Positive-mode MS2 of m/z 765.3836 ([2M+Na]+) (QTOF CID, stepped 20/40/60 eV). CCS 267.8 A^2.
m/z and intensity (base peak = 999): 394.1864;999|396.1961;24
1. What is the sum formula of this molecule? C19H25N5O3
2. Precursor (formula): C38H50N10NaO6+
